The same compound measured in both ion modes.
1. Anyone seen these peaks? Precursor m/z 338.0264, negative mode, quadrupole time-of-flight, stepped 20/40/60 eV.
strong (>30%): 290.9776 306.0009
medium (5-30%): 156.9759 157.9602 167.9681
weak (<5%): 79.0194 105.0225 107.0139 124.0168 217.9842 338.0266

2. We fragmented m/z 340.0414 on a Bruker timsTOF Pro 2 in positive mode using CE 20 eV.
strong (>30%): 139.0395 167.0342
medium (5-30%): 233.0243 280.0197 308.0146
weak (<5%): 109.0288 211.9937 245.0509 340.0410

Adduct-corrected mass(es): 339.0337 from 338.0264 as [M-H]-; 339.0341 from 340.0414 as [M+H]+.
- What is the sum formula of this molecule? C15H14ClNO4S
- What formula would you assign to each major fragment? from the [M+H]+ precursor, 308.0146 C14H11ClNO3S+, 280.0197 C13H11ClNO2S+, 167.0342 C8H7O4+, 139.0395 C7H7O3+
- Tentative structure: COC(=O)Cc1occc1C(=O)Nc1ccc(SC)c(Cl)c1
